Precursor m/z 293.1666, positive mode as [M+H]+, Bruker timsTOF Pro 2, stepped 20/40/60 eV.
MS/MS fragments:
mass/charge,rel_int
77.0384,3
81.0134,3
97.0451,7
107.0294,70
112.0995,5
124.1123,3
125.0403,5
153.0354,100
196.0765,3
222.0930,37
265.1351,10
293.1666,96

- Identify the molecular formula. C16H21FN2O2
- Structure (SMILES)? O=C(c1ccc(CO)c(F)c1)N1CCC(N2CCCC2)C1
